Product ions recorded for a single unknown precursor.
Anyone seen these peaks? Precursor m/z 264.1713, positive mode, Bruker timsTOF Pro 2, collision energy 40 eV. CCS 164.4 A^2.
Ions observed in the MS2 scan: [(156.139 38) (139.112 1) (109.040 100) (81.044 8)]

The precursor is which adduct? [M+H]+
Formula: C14H21N3O2
Proposed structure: Cc1nc(C(=O)N2CCC3(CCOCC3)CC2)c[nH]1
